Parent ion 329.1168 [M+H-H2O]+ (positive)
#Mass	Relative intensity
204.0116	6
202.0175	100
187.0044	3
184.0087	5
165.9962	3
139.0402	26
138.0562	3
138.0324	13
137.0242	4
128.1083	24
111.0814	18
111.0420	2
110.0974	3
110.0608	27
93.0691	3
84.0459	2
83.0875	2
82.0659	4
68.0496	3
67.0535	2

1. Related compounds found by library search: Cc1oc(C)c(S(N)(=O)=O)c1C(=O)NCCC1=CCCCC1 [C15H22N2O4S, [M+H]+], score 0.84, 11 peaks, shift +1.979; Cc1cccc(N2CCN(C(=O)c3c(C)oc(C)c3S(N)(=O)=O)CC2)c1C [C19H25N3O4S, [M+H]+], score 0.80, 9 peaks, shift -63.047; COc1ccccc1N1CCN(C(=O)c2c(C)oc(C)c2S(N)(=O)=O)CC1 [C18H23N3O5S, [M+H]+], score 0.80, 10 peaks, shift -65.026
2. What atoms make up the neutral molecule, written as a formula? C14H22N2O6S
3. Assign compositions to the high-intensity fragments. 202.0175 C7H8NO4S+, 139.0402 C7H7O3+, 110.0608 C6H8NO+
4. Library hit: N-[2-(3-hydroxyoxan-3-yl)ethyl]-2,5-dimethyl-4-sulfamoylfuran-3-carboxamide
5. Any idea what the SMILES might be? Cc1oc(C)c(S(N)(=O)=O)c1C(=O)NCCC1(O)CCCOC1
6. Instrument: Bruker timsTOF Pro 2
7. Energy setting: 40 eV
8. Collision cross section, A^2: 168.0
